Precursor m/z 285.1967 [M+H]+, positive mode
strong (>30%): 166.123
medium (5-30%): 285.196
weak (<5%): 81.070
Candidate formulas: C18H24N2O (+2.0 ppm), C16H29O2P (-3.8 ppm), C8H25FN8S (-4.5 ppm), C12H26F2N2O3 (-6.1 ppm); 11 CHNOPSFCl formulas within 10 ppm. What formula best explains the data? C18H24N2O. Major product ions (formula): 166.123 C10H16NO+. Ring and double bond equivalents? 8. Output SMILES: CC(CNC(=O)C1CC=CCC1)N1CCc2ccccc21. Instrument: Bruker timsTOF Pro 2. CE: 20 eV. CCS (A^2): 170.2.
